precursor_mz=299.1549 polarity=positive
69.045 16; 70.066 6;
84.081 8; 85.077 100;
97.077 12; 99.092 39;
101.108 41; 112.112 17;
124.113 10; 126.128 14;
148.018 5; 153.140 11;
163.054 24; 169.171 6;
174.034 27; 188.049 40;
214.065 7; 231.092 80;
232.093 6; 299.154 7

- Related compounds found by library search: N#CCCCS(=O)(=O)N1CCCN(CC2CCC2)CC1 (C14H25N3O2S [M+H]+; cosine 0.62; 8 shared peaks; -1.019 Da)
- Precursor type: [M+H]+
- Calc. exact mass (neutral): 298.1463
- Which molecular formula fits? C13H22N4O2S
- Fragment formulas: 231.092 C8H15N4O2S+; 188.049 C6H10N3O2S+; 126.128 C8H16N+; 112.112 C7H14N+; 101.108 C5H13N2+; 99.092 C5H11N2+; 97.077 C5H9N2+; 69.045 C3H5N2+
- Neutral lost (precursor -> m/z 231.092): C5H8
- Predicted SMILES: C1CCC(N2CCN(S(=O)(=O)c3ncc[nH]3)CC2C)C1
- Proper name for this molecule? 1-cyclopentyl-4-(1H-imidazole-2-sulfonyl)-2-methylpiperazine
- Instrument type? Bruker timsTOF Pro 2
- Which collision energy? 40 eV
- Collision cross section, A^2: 162.9
